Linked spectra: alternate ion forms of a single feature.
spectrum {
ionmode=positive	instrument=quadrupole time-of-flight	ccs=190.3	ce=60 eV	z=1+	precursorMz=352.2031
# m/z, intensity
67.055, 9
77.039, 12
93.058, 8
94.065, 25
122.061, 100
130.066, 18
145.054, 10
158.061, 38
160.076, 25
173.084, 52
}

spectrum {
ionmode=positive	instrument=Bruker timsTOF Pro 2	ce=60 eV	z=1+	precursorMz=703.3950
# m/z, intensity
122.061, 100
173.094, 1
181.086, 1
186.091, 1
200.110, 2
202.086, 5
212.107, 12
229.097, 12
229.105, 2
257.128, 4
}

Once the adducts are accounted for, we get 351.1958 from 352.2031 as [M+H]+; 351.1939 from 703.3950 as [2M+H]+.
formula	C21H25N3O2
fragments	from the [2M+H]+ precursor, 257.128 C15H17N2O2+, 229.097 C13H13N2O2+, 212.107 C14H14NO+, 122.061 C7H8NO+
smiles	C1CC(c2c[nH]c3ccc(OC)cc23)CCN1C(=O)c1c(C)ccn1C
